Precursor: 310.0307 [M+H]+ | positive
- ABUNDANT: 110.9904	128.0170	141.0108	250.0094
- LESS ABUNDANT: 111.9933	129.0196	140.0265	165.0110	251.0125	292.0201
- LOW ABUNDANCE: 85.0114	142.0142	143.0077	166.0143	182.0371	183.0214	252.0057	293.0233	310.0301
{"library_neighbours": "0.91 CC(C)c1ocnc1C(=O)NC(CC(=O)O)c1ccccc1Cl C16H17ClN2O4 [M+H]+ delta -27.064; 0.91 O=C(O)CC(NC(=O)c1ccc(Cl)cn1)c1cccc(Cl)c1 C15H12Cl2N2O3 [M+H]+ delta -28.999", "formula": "C14H12ClNO3S", "fragments": "250.0094 C12H9ClNOS+, 128.0170 C5H6NOS+, 110.9904 C5H3OS+", "smiles": "c1cccc(C(CC(=O)O)NC(=O)c2cccs2)c1Cl", "instrument": "Bruker timsTOF Pro 2", "collision_energy": "20 eV", "ccs": "165.1"}
